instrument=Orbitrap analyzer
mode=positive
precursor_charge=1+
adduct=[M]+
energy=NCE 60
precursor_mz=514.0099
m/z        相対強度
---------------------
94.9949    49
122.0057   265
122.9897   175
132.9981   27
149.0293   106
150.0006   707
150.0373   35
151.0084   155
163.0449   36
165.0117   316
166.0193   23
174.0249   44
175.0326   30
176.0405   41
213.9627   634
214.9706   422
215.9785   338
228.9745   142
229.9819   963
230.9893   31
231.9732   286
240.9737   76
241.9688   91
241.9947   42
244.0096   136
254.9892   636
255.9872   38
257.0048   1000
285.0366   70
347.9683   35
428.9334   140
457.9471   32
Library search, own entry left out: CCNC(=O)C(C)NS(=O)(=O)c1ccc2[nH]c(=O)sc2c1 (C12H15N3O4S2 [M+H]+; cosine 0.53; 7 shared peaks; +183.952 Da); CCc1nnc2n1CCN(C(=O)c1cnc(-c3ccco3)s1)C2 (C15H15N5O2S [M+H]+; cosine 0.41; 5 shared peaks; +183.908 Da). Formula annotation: C18H18N4O6S4. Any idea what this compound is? ABTS. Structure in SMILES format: CCn1c(=NN=c2sc3cc(S(=O)(=O)O)ccc3n2CC)sc2cc(S(=O)(=O)O)ccc21.
